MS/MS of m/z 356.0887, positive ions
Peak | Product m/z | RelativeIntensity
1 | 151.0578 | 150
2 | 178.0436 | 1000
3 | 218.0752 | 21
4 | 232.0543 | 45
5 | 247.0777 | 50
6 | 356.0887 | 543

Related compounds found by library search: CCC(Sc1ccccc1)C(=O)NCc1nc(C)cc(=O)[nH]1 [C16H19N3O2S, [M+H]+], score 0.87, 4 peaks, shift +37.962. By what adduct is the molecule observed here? [M+H]+. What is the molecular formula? C18H17N3OS2. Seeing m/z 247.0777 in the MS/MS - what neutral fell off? C6H5S. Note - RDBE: 12. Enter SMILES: CCC(Sc1ccccc1)C(=O)Nc1nnc(-c2ccccc2)s1. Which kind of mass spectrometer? Orbitrap ID-X. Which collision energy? NCE 20.
